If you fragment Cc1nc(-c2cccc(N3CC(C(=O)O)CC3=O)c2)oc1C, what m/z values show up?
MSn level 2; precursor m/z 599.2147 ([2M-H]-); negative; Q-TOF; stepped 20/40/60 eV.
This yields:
99.009 10 C4H3O3-
187.088 2 C11H11N2O-
255.114 34 C15H15N2O2-
269.093 3 C15H13N2O3-
299.104 100 C16H15N2O4-
CCS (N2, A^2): 234.6
